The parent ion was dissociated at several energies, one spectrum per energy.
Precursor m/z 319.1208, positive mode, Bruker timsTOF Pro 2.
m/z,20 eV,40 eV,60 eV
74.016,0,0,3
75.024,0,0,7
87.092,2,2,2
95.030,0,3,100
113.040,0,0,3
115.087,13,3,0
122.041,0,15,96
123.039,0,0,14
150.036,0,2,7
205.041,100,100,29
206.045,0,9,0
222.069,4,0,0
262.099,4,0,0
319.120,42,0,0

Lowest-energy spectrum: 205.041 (C10H6FN2O2+) on top. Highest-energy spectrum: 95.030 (C6H4F+) on top.
{"adduct": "[M+H]+", "fragments": "205.041 C10H6FN2O2+; 115.087 C5H11N2O+; 95.030 C6H4F+", "formula": "C15H15FN4O3", "smiles": "CN(C(=O)c1nn(-c2ccc(F)cc2)cc1O)C1CCNC1=O"}
